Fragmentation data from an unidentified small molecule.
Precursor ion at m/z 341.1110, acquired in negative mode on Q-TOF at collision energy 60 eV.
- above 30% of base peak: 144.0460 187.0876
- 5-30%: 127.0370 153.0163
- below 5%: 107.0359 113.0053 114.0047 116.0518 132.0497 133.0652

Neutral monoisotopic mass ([M-H]-): 341.1110 + 1.0073 = 342.1183 Da
Accurate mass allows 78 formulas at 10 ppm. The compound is C19H16F2N2O2 (+0.9 ppm, 12 rings plus double bonds).
The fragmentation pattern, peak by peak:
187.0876 C11H11N2O-, loss of C8H4F2O
153.0163 C8H3F2O-, loss of C11H12N2O
144.0460 C9H6NO-, loss of C10H9F2NO
127.0370 C7H5F2-, loss of C12H10N2O2
Taken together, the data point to 1'-[2-(2,5-difluorophenyl)acetyl]-1,2-dihydrospiro[indole-3,3'-pyrrolidin]-2-one (C19H16F2N2O2; O=C1Nc2ccccc2C12CCN(C(=O)Cc1cc(F)ccc1F)C2).
